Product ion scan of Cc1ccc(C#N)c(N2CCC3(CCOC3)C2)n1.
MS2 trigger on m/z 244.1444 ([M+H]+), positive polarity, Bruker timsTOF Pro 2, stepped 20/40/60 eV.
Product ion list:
244.145 / 100 | 146.072 / 80 | 117.045 / 16 | 119.061 / 14 | 90.035 / 13 | 92.050 / 8 | 197.107 / 6 | 226.135 / 5 | 134.072 / 3 | 198.105 / 3
CCS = 160.0
